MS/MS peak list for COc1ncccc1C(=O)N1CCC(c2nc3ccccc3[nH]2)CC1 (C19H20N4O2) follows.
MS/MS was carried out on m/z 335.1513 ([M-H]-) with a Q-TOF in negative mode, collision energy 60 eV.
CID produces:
[MZ:198.104; i:41; ann:C12H12N3- | MZ:183.093; i:41; ann:C12H11N2- | MZ:181.078; i:22; ann:C12H9N2- | MZ:171.092; i:44; ann:C11H11N2- | MZ:170.073; i:19; ann:C10H8N3- | MZ:169.077; i:34; ann:C11H9N2- | MZ:157.077; i:39; ann:C10H9N2- | MZ:156.070; i:68; ann:C10H8N2- | MZ:155.062; i:10; ann:C10H7N2- | MZ:154.053; i:11; ann:C10H6N2- | MZ:145.040; i:12; ann:C8H5N2O- | MZ:143.062; i:100; ann:C9H7N2- | MZ:119.025; i:10; ann:C6H3N2O- | MZ:117.046; i:20; ann:C7H5N2- | MZ:94.030; i:62; ann:C5H4NO- | MZ:78.034; i:14; ann:C5H4N-]
